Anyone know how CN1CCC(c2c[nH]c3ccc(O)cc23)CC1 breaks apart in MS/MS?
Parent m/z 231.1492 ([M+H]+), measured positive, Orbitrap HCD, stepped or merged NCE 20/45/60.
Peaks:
strong (>30%): 231.1498 [C14H19N2O+] 98.0962 [C6H12N+] 55.0541 [C4H7+]
medium (5-30%): 70.0649 [C4H8N+] 44.0494 [C2H6N+] 122.0600
weak (<5%): 96.0806 [C6H10N+] 200.1074 [C13H14NO+] 42.0338 [C2H4N+] 69.0697 [C5H9+]
